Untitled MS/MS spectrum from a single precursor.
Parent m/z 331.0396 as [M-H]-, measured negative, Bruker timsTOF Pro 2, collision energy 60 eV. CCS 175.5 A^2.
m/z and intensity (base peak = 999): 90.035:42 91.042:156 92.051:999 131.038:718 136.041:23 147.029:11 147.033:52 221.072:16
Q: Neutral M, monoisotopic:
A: 332.0467
Q: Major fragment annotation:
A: 131.038 C8H5NO-, 92.051 C6H6N-, 90.035 C6H4N-
Q: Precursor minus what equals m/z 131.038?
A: C7H6NO4S
Q: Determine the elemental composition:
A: C15H12N2O5S
Q: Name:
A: 3-(2-oxo-2,3-dihydro-1H-indole-5-sulfonamido)benzoic acid
Q: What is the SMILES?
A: O=C1Cc2cc(S(=O)(=O)Nc3cccc(C(=O)O)c3)ccc2N1
